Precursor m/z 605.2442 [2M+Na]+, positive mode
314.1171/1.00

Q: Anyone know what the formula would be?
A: C16H18FNO3
Q: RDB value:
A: 8
Q: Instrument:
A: Bruker timsTOF Pro 2
Q: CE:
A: 20 eV
Q: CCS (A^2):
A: 232.6
